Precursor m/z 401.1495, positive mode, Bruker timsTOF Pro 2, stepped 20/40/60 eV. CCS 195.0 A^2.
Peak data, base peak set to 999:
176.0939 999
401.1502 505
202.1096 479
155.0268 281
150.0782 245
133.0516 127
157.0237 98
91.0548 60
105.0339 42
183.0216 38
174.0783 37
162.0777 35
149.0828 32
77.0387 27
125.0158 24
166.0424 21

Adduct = [M+H]+
Formula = C19H21ClN6O2
Smiles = COC(=O)C(c1ccccc1Cl)N1CCN(c2ncnc3c2cnn3C)CC1
